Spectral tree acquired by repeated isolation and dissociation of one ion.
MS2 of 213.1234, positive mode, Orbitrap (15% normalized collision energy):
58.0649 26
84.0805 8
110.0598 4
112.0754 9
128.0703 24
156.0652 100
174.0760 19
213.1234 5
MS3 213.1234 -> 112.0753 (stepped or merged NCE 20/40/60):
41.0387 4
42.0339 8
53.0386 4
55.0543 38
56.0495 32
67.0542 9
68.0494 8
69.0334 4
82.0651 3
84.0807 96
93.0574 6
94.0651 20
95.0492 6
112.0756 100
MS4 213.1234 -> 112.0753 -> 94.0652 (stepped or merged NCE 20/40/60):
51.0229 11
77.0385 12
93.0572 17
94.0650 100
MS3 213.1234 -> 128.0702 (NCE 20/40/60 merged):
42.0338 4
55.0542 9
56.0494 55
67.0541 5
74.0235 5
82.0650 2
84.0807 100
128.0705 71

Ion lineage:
C10H17N2O3+ -(C4H7NO2)-> C6H10NO+ -(H2O)-> C6H8N+
C10H17N2O3+ -(C4H7NO)-> C6H10NO2+
adduct: [M+H]+
formula: C10H16N2O3
smiles: O=C(O)C1CCN(C(=O)NC2CC2)CC1
